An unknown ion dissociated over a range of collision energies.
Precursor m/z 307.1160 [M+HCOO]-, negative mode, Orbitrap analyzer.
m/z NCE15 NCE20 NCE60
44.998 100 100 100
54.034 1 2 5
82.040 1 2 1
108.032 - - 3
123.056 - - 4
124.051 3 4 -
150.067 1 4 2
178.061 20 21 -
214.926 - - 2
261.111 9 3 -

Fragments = 178.061 C8H8N3O2-
Formula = C11H14N6O2
Smiles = COc1ccnc(N2CC(O)(c3cnnn3C)C2)n1
